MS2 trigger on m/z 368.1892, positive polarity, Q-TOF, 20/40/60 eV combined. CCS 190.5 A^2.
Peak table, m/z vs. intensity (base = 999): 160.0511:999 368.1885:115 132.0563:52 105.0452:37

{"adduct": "[M+H]+", "formula": "C20H22FN5O", "smiles": "Cc1ccn2ncc(C(=O)N3CCN(Cc4ccc(F)cc4)CC3C)c2n1"}
